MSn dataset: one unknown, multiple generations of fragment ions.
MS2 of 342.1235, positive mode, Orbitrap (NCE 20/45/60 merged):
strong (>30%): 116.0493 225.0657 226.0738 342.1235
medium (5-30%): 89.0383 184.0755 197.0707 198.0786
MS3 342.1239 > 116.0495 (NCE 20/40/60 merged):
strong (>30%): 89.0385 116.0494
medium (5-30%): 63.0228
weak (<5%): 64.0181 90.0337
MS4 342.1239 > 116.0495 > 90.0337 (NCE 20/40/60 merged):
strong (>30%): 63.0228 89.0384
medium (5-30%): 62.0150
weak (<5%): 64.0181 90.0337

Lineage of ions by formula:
C21H16N3O2+ -(C13H10N2O2)-> C8H6N+ -(C2H2)-> C6H4N+
1. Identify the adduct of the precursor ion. [M+H]+
2. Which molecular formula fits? C21H15N3O2
3. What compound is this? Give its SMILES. Cc1ccc2c(c1)N(Cc1ccc(C#N)cc1)C(=O)c1cccnc1O2
